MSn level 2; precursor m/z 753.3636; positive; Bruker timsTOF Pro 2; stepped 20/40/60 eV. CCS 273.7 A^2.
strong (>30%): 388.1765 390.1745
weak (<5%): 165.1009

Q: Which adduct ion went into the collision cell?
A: [2M+Na]+
Q: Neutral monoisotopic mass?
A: 365.1870
Q: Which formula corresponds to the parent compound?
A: C19H28ClN3O2
Q: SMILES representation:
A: CNC(=O)C1CCCN(C(=O)NC(CC(C)C)c2ccc(Cl)cc2)C1
Q: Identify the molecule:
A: N1-[1-(4-chlorophenyl)-3-methylbutyl]-N3-methylpiperidine-1,3-dicarboxamide
